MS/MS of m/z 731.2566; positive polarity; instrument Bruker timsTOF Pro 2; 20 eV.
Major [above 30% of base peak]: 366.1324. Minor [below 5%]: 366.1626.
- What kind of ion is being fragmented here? [2M+H]+
- Neutral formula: C19H18F3NO3
